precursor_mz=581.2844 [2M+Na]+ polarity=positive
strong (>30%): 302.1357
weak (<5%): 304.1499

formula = C15H21NO4
instrument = Bruker timsTOF Pro 2
collision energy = 60 eV
ccs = 235.7
